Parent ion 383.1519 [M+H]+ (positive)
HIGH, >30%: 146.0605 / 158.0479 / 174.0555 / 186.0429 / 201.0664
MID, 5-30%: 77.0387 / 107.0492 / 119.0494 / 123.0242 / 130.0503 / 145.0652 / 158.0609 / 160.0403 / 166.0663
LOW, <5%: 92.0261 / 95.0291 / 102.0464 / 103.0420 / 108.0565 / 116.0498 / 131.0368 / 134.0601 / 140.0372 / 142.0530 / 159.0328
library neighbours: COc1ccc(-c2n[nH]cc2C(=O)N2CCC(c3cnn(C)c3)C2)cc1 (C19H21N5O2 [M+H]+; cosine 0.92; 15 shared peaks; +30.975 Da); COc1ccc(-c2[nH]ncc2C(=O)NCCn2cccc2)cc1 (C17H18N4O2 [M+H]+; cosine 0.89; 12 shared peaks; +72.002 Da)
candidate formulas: C20H19FN4O3 (+1.3 ppm), C15H23ClN8S (-2.3 ppm), C16H27FO7S (-4.0 ppm), C16H28Cl2N2O4 (+5.3 ppm); 116 CHNOPSFCl formulas within 10 ppm
formula: C20H19FN4O3
diagnostic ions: 77.0387 = phenyl
smiles: COc1ccc(-c2n[nH]cc2C(=O)NCCNC(=O)c2ccc(F)cc2)cc1
name: 4-fluoro-N-(2-{[3-(4-methoxyphenyl)-1H-pyrazol-4-yl]formamido}ethyl)benzamide
instrument: Bruker timsTOF Pro 2
collision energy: 60 eV
ccs: 196.9
